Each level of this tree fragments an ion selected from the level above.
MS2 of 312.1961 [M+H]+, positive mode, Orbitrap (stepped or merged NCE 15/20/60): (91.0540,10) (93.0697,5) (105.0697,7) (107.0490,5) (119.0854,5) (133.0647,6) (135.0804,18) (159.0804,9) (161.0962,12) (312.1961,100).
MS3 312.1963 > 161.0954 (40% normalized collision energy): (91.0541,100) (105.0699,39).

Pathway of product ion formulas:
C20H26NO2+ -(C9H13NO)-> C11H13O+
1. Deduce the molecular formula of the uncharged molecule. C20H25NO2
2. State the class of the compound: Steroids and steroid derivatives / Oxosteroids
3. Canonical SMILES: CC12CCC3=C4CCC(=O)C=C4CCC3C1CCC2(O)CC#N
4. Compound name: Dienogest
